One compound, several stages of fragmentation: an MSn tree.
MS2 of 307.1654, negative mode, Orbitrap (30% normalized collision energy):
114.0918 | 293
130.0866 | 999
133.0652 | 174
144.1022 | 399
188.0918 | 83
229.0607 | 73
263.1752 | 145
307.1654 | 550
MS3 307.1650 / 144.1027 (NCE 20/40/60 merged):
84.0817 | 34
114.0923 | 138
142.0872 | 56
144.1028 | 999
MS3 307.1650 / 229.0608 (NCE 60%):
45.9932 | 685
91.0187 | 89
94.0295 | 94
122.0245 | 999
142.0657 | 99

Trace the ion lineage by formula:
C16H23N2O4-, minus C9H9NO2 gives C7H14NO2-
What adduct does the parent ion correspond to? [M-H]-. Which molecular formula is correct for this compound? C16H24N2O4. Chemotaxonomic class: Peptidomimetics / Hybrid peptides. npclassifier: Amino acids and Peptides > Small peptides > Dipeptides. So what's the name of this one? Bestatin. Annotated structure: C(N)(Cc1ccccc1)C(O)C(=O)NC(CC(C)C)C(=O)O. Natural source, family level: Streptomycetaceae.
